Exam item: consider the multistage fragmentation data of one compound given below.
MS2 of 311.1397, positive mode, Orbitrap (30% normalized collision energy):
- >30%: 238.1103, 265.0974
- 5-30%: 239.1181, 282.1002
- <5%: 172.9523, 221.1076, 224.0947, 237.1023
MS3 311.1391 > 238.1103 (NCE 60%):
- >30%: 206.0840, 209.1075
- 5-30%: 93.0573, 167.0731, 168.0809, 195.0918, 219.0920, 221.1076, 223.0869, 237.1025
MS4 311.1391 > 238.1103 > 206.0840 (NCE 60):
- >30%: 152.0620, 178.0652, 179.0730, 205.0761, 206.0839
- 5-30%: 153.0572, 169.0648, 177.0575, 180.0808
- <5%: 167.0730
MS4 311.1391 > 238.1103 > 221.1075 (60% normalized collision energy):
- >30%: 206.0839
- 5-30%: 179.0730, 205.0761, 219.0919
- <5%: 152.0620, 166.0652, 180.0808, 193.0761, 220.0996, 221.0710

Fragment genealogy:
C18H19N2O3+ -(C3H5O2)-> C15H14N2O+ -(CH4O)-> C14H10N2+
C18H19N2O3+ -(C3H5O2)-> C15H14N2O+ -(HO)-> C15H13N2+
1. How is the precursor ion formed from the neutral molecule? [M+H]+
2. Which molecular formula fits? C18H18N2O3
3. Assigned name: VEGF Receptor 2 Kinase Inhibitor I
4. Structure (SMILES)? CCOC(=O)c1c(C)[nH]c(C=C2C(=O)Nc3ccccc32)c1C
